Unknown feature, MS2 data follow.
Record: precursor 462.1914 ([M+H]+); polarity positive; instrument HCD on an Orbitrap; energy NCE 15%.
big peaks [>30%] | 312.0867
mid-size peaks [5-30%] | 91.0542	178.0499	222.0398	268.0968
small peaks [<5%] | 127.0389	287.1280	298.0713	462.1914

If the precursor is [M+H]+, then M = 462.1914 - 1.0073 = 461.1841 Da.
How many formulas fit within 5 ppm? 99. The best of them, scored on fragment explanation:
C18H29F2N7OS2 -0.4 ppm, 100%
C27H27NO6 +0.6 ppm, 100%
C25H29F2NO3S +1.1 ppm, 100%
C24H28FNO7 -1.9 ppm, 100%
Candidate C27H27NO6 preferred (+0.6 ppm, RDBE 15); candidates such as C24H28FNO7 achieve the same coverage only with more heteroatom kinds.
Assigned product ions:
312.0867 C17H14NO5+, loss of C10H14O
298.0713 C16H12NO5+, loss of C11H16O
268.0968 C16H14NO3+, loss of C11H14O3
222.0398 C10H8NO5+, loss of C17H20O
178.0499 C9H8NO3+, loss of C18H20O3
91.0542 C7H7+, loss of C20H21NO6; benzyl/tropylium
The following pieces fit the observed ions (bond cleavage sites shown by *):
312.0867 *C1C(C(=O)OCc2ccccc2)=C(N)Oc2cc(C)oc(=O)c21
222.0398 *OC(=O)C1=C(N)Oc2cc(C)oc(=O)c2C1*
178.0499 *C1=C(N)Oc2cc(C)oc(=O)c2C1*
91.0542 *Cc1ccccc1
Spectrum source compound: O(CCCC)c1ccccc1C1C(C(=O)OCc2ccccc2)=C(N)Oc2cc(C)oc(=O)c21, C27H27NO6.
Stereochemistry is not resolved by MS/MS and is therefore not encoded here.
